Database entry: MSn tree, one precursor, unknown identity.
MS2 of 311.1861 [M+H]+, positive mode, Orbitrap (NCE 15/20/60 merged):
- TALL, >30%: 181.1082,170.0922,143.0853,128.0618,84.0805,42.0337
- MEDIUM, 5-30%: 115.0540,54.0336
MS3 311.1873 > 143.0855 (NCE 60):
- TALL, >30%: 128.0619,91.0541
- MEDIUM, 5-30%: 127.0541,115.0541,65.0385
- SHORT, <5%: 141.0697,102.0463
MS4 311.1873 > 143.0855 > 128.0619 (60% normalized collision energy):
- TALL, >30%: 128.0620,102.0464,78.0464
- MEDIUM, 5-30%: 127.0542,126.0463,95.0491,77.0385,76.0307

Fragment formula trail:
C18H23N4O+ -(C7H12N4O)-> C11H11+ -(CH3)-> C10H8+
FORMULA: C18H22N4O
SMILES: Cc1c(C(=O)N2CC=C(c3ccccc3)CC2)nnn1C(C)C
